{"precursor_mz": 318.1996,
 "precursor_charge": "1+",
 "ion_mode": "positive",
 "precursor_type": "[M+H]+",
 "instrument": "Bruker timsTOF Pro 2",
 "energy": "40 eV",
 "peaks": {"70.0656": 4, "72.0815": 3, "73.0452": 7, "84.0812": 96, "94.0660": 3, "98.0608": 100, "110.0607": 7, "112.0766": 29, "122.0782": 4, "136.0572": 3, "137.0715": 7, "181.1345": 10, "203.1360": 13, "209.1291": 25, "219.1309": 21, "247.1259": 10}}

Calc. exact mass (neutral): 317.1915
Give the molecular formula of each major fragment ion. 247.1259 C11H17F2N2O2+; 219.1309 C10H17F2N2O+; 209.1291 C11H17N2O2+; 203.1360 C10H17F2N2+; 112.0766 C6H10NO+; 98.0608 C5H8NO+; 84.0812 C5H10N+; 73.0452 C4H6F+
Give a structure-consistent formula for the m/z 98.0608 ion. C5H8NO+
Which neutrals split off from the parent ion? C4H9N (pyrrolidine) to 247.1259
Candidate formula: C15H25F2N3O2
2D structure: CCC(NC(=O)C1CCCN(C(=O)N2CCCC2)C1)C(F)F
